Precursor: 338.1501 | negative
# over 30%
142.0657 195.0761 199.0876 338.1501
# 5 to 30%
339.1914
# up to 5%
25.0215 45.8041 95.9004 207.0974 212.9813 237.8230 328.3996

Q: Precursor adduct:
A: [M-H]-
Q: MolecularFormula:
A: C19H21N3O3
Q: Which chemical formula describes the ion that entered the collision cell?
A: C19H20N3O3-
Q: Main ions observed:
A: 199.0876 C12H11N2O-, 195.0761 C9H11N2O3-, 142.0657 C10H8N-
Q: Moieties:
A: amide, lactam, benzene ring
Q: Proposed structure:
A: CCN1CC(C(=O)NCC(=O)Nc2cccc3ccccc23)CC1=O
Q: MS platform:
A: Bruker timsTOF Pro 2
Q: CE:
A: stepped 20/40/60 eV
Q: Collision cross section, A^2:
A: 204.0
